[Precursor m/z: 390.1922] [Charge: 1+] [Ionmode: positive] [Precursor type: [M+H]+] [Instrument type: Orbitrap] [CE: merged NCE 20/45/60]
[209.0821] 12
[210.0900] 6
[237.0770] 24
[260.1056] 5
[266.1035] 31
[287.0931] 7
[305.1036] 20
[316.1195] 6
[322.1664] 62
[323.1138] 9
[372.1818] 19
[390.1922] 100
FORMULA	C22H23N5O2
SMILES	CC1(C)CN(C(=O)c2ccc(-c3cccc4nc(NC(=O)C5CC5)nn34)cc2)C1
NAME	Solcitinib
